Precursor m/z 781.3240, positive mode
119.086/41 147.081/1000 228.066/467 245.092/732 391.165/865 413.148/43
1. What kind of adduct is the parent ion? [2M+H]+
2. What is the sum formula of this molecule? C23H22N2O4
3. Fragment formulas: 391.165 C23H23N2O4+, 245.092 C13H13N2O3+, 228.066 C13H10NO3+, 147.081 C10H11O+, 119.086 C9H11+
4. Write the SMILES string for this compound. O=C(NC1CCOc2c(C)cccc21)c1ccc(C)c(NC(=O)c2ccco2)c1
5. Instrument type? Bruker timsTOF Pro 2
6. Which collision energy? 20/40/60 eV combined
7. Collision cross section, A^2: 286.1
